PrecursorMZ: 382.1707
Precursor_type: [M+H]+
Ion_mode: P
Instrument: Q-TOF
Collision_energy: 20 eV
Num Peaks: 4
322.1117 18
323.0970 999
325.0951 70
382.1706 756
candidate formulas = C16H26ClF2N3O3 (+0.9 ppm), C20H23N5OS (+2.9 ppm), C17H27N5OS2 (-6.0 ppm), C9H20F5N9O2 (-6.8 ppm), C20H26F2NO2P (-9.2 ppm); 79 CHNOPSFCl formulas within 10 ppm
formula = C20H23N5OS
precursor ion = C20H24N5OS+
fragments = 323.0970 C17H15N4OS+
smiles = Cc1ccc(-n2c(SCC(=O)NC(C)C)nnc2-c2cccnc2)c(C)c1
name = 2-{[4-(2,4-dimethylphenyl)-5-(pyridin-3-yl)-4H-1,2,4-triazol-3-yl]sulfanyl}-N-(propan-2-yl)acetamide
